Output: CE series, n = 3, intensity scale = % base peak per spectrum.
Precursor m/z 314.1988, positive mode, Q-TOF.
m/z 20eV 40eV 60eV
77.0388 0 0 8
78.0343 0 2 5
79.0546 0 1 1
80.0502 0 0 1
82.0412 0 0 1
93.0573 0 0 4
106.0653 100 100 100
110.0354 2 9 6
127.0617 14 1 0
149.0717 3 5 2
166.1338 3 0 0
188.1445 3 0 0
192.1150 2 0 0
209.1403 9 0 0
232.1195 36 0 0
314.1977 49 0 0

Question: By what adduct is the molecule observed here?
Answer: [M+H]+
Question: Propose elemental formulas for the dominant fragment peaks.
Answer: 232.1195 C11H14N5O+, 127.0617 C4H7N4O+, 106.0653 C7H8N+
Question: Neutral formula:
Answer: C17H23N5O
Question: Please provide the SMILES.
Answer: O=C(NCCc1ccncc1)Nc1ccnn1C1CCCCC1
Question: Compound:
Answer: 3-(1-cyclohexyl-1H-pyrazol-5-yl)-1-[2-(pyridin-4-yl)ethyl]urea
